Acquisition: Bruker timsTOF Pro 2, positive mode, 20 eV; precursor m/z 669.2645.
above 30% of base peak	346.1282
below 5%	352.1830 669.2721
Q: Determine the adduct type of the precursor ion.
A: [2M+Na]+
Q: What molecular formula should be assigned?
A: C17H17N5O2
